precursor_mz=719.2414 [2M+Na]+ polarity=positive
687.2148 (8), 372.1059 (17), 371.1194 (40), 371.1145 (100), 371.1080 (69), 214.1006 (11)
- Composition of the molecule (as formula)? C16H20N4O3S
- Formula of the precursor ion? C32H40N8NaO6S2+
- Which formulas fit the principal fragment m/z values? 371.1145 C16H20N4NaO3S+; 214.1006 C9H16N3OS+
- Structural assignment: n1cc(C(=O)NC2CCS(=O)(=O)C2)c(C(C)C)n1-c1ccccn1
- Name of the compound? N-(1,1-dioxo-1lambda6-thiolan-3-yl)-5-(propan-2-yl)-1-(pyridin-2-yl)-1H-pyrazole-4-carboxamide
- Which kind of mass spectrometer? Bruker timsTOF Pro 2
- CE: stepped 20/40/60 eV
- CCS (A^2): 265.5
